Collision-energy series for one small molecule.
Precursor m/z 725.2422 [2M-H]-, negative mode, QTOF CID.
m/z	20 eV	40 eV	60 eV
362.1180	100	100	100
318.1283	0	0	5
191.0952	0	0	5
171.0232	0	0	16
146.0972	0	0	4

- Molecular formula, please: C17H21N3O4S
- Translate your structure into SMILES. CCC(Cc1ccc(NS(=O)(=O)c2cnc3n2CCC3)cc1)C(=O)O
- Name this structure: 2-[(4-{5H,6H,7H-pyrrolo[1,2-a]imidazole-3-sulfonamido}phenyl)methyl]butanoic acid
